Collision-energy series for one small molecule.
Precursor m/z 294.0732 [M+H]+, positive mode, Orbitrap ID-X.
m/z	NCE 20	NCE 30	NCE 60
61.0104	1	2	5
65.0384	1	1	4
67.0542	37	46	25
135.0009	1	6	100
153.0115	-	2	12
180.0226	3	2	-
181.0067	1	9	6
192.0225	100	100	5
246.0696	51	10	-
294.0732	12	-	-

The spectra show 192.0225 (C8H6N3OS+) as the strongest signal at low energy, with 135.0009 (C6H3N2S+) taking its place at high energy.
Q: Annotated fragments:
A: 246.0696 C12H12N3OS+, 192.0225 C8H6N3OS+, 135.0009 C6H3N2S+, 67.0542 C5H7+
Q: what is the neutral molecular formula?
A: C13H15N3OS2
Q: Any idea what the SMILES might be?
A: CSCC1CCCN1C(=O)c1ncnc2sccc12
